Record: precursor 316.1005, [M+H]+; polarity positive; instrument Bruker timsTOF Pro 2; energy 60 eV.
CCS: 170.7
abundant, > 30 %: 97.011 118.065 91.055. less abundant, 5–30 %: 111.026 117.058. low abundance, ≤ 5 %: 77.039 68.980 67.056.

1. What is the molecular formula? C17H17NO3S
2. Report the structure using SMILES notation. COC(=O)C1CN(C(=O)CCc2ccsc2)c2ccccc21
